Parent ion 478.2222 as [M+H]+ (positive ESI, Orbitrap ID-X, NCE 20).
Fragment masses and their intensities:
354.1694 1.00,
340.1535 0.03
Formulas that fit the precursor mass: C28H31NO6 (-0.4 ppm), C20H34F2N5O2PS (+2.2 ppm), C22H40NO4PS2 (+2.7 ppm), C20H38ClF2NO5S (+4.6 ppm); 95 CHNOPSFCl formulas within 5 ppm
Provide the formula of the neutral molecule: C28H31NO6
Peak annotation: 354.1694 C21H24NO4+, 340.1535 C20H22NO4+
Identify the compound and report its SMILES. COc1ccc(C2C(C(=O)OCCOc3ccccc3)=C(C)NC3=C2C(=O)CC(C)(C)C3)cc1O
